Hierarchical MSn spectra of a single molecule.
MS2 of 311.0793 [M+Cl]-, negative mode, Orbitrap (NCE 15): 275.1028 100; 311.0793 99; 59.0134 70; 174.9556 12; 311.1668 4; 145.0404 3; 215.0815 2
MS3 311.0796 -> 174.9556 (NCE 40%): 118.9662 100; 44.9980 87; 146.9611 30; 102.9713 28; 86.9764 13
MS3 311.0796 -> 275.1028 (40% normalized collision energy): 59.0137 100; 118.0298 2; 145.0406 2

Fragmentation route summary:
C14H16ClN2O4- -(ClH)-> C14H15N2O4-
What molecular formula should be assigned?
C14H16N2O4
Give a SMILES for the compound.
CC(=O)N(O)C1c2cc(C#N)ccc2OC(C)(C)C1O
